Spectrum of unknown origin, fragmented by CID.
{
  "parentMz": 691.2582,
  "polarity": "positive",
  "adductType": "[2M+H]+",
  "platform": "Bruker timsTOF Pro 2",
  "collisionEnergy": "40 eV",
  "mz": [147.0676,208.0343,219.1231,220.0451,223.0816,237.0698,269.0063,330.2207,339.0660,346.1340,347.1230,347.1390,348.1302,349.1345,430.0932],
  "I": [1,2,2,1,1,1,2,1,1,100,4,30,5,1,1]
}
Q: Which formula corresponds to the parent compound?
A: C16H19N5O2S
Q: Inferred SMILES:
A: Cc1ccc(NC2CCN(C(=O)c3ccc(C(N)=O)s3)CC2)nn1
